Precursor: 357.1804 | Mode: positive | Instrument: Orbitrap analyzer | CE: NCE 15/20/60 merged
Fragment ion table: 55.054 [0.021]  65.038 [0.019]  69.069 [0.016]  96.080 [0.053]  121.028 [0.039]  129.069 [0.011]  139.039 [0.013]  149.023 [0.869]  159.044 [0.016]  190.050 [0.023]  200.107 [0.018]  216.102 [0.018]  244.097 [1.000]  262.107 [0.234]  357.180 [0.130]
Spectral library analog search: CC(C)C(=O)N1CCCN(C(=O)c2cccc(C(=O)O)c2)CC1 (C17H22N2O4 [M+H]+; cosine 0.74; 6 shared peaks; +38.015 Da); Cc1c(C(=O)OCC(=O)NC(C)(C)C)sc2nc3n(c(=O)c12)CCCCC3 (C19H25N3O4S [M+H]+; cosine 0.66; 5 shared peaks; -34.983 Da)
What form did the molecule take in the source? [M+H]+
Exact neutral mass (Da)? 356.1736
Top-ranked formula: C20H24N2O4
MS2 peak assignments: 244.097 C14H14NO3+; 121.028 C7H5O2+; 96.080 C6H10N+
Which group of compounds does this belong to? Benzene and substituted derivatives / Benzoic acids and derivatives
Resolved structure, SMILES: C1CCCN(C(=O)c2cccc(C(=O)N3CCCCCC3=O)c2)C(=O)C1
